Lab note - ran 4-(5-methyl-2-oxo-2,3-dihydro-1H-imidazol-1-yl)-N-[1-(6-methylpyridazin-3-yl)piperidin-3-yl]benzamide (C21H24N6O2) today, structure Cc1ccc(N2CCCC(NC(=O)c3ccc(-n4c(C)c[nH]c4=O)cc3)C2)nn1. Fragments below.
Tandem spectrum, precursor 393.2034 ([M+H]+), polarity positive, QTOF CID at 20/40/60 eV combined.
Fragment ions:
high (>30%): [173.0714 [C10H9N2O+] 201.0669 [C11H9N2O2+] 393.2054 [C21H25N6O2+]]
mid (5-30%): [122.0719 [C6H8N3+] 130.0593 145.0764 [C9H9N2+] 148.0875 [C8H10N3+] 176.1188 [C10H14N3+]]
low (<5%): [118.0656 [C8H8N+] 131.0714 [C9H9N+] 132.0489 134.0719 [C7H8N3+] 146.0665 284.1400 [C16H18N3O2+]]
